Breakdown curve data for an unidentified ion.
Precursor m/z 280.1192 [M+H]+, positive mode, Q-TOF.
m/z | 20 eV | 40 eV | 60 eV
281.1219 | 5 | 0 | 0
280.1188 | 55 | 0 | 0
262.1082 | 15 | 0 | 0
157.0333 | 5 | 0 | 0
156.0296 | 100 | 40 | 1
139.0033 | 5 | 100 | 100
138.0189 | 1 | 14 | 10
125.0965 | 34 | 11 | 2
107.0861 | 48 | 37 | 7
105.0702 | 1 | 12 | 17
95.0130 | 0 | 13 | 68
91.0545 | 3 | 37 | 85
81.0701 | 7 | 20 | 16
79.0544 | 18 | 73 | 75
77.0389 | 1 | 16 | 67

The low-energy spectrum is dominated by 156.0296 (C6H6NO4+), the high-energy spectrum by 139.0033 (C6H3O4+).
Question: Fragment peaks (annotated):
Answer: 262.1082 C14H16NO4+, 156.0296 C6H6NO4+, 139.0033 C6H3O4+, 138.0189 C6H4NO3+, 125.0965 C8H13O+, 107.0861 C8H11+, 105.0702 C8H9+, 95.0130 C5H3O2+
Question: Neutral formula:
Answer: C14H17NO5
Question: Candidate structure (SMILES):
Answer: O=C(O)c1ccc(C(=O)NC2CCCC3OCCC23)o1
